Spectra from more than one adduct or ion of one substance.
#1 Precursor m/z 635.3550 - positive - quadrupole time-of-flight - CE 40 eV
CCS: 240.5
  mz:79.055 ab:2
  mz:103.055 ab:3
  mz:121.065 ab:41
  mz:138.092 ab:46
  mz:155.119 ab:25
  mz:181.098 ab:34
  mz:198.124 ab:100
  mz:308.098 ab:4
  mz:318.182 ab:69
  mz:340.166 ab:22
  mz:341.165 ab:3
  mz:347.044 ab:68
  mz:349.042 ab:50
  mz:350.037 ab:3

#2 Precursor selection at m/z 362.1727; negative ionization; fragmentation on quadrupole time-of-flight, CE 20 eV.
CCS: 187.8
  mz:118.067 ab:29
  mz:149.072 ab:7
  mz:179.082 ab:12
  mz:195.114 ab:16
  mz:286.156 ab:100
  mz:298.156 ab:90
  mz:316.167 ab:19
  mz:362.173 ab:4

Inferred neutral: 317.1739 from 635.3550 as [2M+H]+, 317.1745 from 362.1727 as [M+HCOO]-
Q: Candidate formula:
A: C17H23N3O3
Q: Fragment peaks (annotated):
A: from the [M+HCOO]- precursor, 316.167 C17H22N3O3-; 298.156 C17H20N3O2-; 286.156 C16H20N3O2-; 195.114 C10H15N2O2-; 118.067 C8H8N-
Q: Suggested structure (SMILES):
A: Cc1noc(C)c1C(C)CNC(=O)NC(CO)c1ccccc1
